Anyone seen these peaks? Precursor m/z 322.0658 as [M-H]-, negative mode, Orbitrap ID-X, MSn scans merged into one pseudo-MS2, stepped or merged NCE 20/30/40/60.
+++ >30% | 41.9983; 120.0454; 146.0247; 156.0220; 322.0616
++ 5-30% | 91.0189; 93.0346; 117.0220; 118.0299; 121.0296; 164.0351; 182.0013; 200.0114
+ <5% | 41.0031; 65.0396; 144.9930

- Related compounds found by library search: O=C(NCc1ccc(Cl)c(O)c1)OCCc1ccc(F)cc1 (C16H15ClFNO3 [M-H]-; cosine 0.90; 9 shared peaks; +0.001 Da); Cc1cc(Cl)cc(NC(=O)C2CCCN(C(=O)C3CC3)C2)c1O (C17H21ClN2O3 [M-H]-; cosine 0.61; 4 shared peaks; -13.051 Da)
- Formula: C17H13N3O2S
- Which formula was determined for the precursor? C17H12N3O2S-
- Annotate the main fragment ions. 41.0031 C2HO-
- Structural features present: ester; aniline nitrogen; benzene ring; pyridine; thiophene
- Best-matching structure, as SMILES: N1=CN(c2ccccc2)c2ccnc3sc(C(=O)OCC)c1c23
